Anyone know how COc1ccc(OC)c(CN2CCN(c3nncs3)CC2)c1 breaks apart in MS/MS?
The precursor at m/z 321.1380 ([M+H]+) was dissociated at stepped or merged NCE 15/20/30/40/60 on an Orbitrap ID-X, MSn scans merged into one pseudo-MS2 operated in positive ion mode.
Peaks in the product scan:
1) 65.0384  0.28
2) 77.0384  0.13
3) 78.0462  0.46
4) 91.0540  0.55
5) 95.0489  0.13
6) 121.0646  0.66
7) 151.0752  1.00
8) 321.1377  0.35
